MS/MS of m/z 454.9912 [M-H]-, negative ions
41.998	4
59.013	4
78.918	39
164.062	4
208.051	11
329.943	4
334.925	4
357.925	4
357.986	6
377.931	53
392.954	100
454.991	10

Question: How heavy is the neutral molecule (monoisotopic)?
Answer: 456.0000
Question: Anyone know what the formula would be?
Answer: C17H15BrClFN4O3
Question: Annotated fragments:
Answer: 392.954 C15H8BrClFN4O-; 329.943 C14H6BrClN3-; 41.998 CNO-
Question: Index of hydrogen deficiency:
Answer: 11
Question: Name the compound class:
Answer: Benzimidazoles
Question: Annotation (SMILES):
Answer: Cn1cnc2c(F)c(Nc3ccc(Br)cc3Cl)c(C(=O)NOCCO)cc21
Question: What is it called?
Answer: Selumetinib
Question: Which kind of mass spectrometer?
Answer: Orbitrap ID-X
Question: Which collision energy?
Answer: NCE 30%
